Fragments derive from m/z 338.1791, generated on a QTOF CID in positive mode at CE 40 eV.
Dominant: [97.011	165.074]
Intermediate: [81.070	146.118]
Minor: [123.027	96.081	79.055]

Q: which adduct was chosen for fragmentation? [M+H]+. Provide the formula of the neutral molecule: C18H27NO3S. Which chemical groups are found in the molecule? amide, alcohol, methoxy, pyrrolidine, thiophene. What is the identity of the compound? [3-(methoxymethyl)-1-[1-(thiophen-2-yl)cyclohexanecarbonyl]pyrrolidin-3-yl]methanol. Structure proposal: COCC1(CO)CCN(C(=O)C2(c3cccs3)CCCCC2)C1.
